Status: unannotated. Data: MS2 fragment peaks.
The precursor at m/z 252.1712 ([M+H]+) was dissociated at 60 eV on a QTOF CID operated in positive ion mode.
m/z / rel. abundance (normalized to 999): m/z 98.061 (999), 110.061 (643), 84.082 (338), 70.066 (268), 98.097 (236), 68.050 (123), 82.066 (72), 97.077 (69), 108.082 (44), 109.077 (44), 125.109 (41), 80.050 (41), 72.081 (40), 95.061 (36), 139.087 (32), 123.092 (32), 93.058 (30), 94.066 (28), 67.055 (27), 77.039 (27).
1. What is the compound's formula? C13H21N3O2
2. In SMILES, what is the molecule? CCC1C(=O)NCCCN1Cc1oc(C)nc1C
